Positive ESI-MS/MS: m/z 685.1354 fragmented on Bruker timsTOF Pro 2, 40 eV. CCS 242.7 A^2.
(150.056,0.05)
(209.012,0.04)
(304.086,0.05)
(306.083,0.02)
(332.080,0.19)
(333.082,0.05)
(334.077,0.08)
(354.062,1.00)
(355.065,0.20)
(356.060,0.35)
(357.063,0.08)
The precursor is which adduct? [2M+Na]+. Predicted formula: C16H14ClN3O3. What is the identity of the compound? 3-[3-(3-chloro-2-methoxyphenyl)-1,2,4-oxadiazol-5-yl]-4,5,6,7-tetrahydro-1,2-benzoxazole. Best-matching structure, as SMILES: COc1c(Cl)cccc1-c1noc(-c2noc3c2CCCC3)n1.
